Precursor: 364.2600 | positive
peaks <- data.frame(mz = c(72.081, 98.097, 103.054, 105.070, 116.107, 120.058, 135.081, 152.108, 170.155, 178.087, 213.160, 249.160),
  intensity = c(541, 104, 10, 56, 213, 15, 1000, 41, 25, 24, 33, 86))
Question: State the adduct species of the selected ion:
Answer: [M+H]+
Question: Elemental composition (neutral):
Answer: C20H33N3O3
Question: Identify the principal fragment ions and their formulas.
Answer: 249.160 C14H21N2O2+, 135.081 C9H11O+, 116.107 C6H14NO+, 98.097 C6H12N+, 72.081 C4H10N+
Question: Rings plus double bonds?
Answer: 6
Question: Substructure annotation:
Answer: methoxy, tertiary amine, urea, benzene ring, morpholine
Question: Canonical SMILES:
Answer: C(NC(=O)NCCc1ccc(OC)cc1)C(C)(C)N1CC(C)OC(C)C1
Question: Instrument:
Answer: Bruker timsTOF Pro 2
Question: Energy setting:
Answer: 40 eV
Question: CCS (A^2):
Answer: 185.8
